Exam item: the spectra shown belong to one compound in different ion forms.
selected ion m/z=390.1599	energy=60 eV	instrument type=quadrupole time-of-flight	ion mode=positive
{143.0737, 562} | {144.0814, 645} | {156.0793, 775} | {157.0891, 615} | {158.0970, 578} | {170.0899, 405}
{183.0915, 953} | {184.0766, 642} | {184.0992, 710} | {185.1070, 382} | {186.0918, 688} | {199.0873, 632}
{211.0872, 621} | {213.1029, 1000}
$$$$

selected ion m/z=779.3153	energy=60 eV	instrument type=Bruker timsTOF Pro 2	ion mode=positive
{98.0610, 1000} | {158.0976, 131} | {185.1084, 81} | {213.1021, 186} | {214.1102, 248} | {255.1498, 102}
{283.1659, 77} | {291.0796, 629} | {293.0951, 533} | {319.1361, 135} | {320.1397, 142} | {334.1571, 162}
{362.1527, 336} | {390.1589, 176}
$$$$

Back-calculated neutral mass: 389.1526 from 390.1599 as [M+H]+, 389.1540 from 779.3153 as [2M+H]+.
Formula	C18H23N5O3S
Fragments	from the [M+H]+ precursor, 211.0872 C13H11N2O+; 183.0915 C12H11N2+
Smiles	Cc1c(C(=O)N2CCCC2)nnn1-c1cccc2c1CCN(S(C)(=O)=O)C2
Name	2-methanesulfonyl-5-[5-methyl-4-(pyrrolidine-1-carbonyl)-1H-1,2,3-triazol-1-yl]-1,2,3,4-tetrahydroisoquinoline
